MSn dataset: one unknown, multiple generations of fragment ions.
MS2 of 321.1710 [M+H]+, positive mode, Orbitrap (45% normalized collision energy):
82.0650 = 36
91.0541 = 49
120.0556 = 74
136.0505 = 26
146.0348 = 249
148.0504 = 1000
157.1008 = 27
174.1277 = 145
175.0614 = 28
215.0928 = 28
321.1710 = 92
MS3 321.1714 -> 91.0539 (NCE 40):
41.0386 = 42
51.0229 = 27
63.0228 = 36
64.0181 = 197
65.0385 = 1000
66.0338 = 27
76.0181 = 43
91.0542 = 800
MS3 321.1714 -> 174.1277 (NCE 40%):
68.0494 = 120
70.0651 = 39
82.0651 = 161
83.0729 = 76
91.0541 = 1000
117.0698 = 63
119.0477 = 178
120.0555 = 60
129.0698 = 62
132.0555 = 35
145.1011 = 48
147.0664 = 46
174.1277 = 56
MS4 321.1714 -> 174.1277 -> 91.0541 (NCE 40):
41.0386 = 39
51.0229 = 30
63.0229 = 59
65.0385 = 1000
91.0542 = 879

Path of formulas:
C19H21N4O+ -(C12H14N4O)-> C7H7+
C19H21N4O+ -(C7H5N3O)-> C12H16N+ -(C5H9N)-> C7H7+
Formula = C19H20N4O
Smiles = CC1CN(C(=O)c2cnc3nc[nH]c3c2)CCC1c1ccccc1
Name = 1-{3H-imidazo[4,5-b]pyridine-6-carbonyl}-3-methyl-4-phenylpiperidine
